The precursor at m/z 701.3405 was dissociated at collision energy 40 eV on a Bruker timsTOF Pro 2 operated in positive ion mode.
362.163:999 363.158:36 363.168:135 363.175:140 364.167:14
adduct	[2M+Na]+
formula	C20H22FN3O
rdbe	11
